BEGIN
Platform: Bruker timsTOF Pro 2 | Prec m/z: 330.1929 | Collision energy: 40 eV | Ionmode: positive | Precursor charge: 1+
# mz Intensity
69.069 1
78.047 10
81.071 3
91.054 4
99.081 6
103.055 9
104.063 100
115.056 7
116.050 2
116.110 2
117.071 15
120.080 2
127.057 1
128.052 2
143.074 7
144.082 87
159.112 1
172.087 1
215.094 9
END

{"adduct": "[M+H]+", "neutral_mass": "329.1852", "precursor_ion": "C17H24N5O2+", "fragments": "215.094 C11H11N4O+; 104.063 C8H8+; 78.047 C6H6+", "diagnostic_ions": "91.054 = benzyl/tropylium", "formula": "C17H23N5O2", "rdbe": "9", "groups": "urea; benzene ring", "smiles": "CC(NC(=O)NC(C)C1CCOC1)c1ccc(-n2ccnn2)cc1", "name": "3-[1-(oxolan-3-yl)ethyl]-1-{1-[4-(1H-1,2,3-triazol-1-yl)phenyl]ethyl}urea"}
